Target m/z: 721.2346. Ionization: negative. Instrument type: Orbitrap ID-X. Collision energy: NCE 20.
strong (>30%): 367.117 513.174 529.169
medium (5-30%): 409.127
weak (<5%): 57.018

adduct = [M+HCOO]-
neutral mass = 676.2367
formula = C33H40O15
fragments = 513.174 C27H29O10-
class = Phenylpropanoids and polyketides > Flavonoids > Flavonoid glycosides
np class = Shikimates and Phenylpropanoids / Flavonoids / Flavonols
groups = phenol, alcohol, methoxy, glycoside, benzene ring, prenyl
smiles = COc1ccc(-c2oc3c(CC=C(C)C)c(OC4OC(CO)C(O)C(O)C4O)cc(O)c3c(=O)c2OC2OC(C)C(O)C(O)C2O)cc1
name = Icariin
reported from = Epimedium sempervirens, Epimedium grandiflorum, among others
